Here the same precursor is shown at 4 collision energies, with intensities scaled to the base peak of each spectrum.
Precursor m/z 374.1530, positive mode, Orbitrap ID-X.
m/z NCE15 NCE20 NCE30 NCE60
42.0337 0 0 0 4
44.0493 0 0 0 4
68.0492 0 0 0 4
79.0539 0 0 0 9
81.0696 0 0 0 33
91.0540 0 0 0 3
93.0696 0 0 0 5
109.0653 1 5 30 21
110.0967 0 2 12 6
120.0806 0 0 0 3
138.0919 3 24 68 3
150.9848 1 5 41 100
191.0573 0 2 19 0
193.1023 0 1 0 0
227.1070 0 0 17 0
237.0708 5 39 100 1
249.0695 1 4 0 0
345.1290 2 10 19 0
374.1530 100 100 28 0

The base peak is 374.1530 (C19H24N3O3S+) when the collision energy is low and 150.9848 (C7H3O2S+) when it is high.
Adduct: [M+H]+
Fragments: 345.1290 C18H21N2O3S+, 150.9848 C7H3O2S+, 138.0919 C8H12NO+, 110.0967 C7H12N+, 109.0653 C7H9O+, 81.0696 C6H9+
Formula: C19H23N3O3S
Smiles: O=C(c1cc2occc2s1)N1CCN(C(=O)C2CC23CCNCC3)CC1
